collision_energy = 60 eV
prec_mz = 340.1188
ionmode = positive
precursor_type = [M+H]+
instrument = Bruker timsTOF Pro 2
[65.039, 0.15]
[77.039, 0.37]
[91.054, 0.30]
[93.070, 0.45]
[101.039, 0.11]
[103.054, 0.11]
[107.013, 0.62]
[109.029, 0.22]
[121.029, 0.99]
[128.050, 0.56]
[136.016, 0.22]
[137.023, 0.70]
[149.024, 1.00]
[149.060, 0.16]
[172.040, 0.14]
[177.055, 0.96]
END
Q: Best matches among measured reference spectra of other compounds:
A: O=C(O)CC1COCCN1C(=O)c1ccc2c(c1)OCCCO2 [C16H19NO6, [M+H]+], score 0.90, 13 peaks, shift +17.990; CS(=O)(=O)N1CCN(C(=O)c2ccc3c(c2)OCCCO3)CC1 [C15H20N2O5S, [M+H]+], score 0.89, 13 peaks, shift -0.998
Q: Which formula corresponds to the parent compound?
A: C19H17NO5
Q: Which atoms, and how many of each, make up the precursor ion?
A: C19H18NO5+
Q: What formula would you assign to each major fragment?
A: 177.055 C10H9O3+, 149.024 C8H5O3+, 121.029 C7H5O2+
Q: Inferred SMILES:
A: O=C(O)c1ccc2c(c1)CCN2C(=O)c1ccc2c(c1)OCCCO2
Q: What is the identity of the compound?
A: 1-(3,4-dihydro-2H-1,5-benzodioxepine-7-carbonyl)-2,3-dihydro-1H-indole-5-carboxylic acid
